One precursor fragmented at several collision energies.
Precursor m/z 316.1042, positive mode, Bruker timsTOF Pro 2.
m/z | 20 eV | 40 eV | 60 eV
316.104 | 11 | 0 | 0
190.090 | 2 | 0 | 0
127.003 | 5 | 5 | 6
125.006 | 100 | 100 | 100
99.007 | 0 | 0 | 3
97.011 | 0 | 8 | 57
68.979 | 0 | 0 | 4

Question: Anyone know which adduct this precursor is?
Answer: [M+H]+
Question: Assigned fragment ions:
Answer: 125.006 C6H5OS+; 97.011 C5H5S+
Question: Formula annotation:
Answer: C14H21NO3S2
Question: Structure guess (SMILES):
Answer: Cc1cscc1C(=O)N(C)C1CCCCC1S(C)(=O)=O
